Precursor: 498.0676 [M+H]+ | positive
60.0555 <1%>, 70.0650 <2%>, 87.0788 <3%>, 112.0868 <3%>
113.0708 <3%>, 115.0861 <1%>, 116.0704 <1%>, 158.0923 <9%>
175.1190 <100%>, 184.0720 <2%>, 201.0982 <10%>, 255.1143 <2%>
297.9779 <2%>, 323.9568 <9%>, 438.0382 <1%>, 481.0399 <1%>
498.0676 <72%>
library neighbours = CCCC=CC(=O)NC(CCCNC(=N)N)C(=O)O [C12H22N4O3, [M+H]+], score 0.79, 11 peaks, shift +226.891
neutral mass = 497.0610
formula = C17H19N7O5S3
class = Amino acids, peptides, and analogues
smiles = NC(N)=NCCCC(NC(=O)c1sccc1NS(=O)(=O)c1cccc2nsnc12)C(=O)O
instrument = Orbitrap ID-X
collision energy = NCE 20
